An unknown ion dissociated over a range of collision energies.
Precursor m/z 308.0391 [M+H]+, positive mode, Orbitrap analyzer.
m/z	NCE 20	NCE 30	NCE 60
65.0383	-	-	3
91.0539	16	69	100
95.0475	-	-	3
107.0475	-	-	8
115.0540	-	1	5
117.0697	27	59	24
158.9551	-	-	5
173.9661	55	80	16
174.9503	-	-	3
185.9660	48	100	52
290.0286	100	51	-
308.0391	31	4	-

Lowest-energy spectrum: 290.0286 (C13H13BrN3+) on top. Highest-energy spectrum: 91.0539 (C7H7+) on top.
FRAGMENTS: 290.0286 C13H13BrN3+; 185.9660 C5H5BrN3+; 173.9661 C4H5BrN3+; 117.0697 C9H9+; 91.0539 C7H7+
FORMULA: C13H14BrN3O
SMILES: OC(CNc1ncc(Br)cn1)Cc1ccccc1
